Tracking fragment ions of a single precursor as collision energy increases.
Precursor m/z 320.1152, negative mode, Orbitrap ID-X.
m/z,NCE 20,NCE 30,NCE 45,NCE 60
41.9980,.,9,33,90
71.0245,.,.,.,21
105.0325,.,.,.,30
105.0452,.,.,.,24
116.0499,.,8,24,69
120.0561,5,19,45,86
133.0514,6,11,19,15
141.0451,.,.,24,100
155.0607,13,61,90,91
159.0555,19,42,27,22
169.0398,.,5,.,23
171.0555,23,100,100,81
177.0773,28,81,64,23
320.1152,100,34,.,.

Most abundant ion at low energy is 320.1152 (C17H14N5O2-); at high energy it is 141.0451 (C9H5N2-).
1. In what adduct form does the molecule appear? [M-H]-
2. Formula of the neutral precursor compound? C17H15N5O2
3. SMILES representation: Cn1cccc1-c1noc(CNC(=O)c2ccc3[nH]ccc3c2)n1
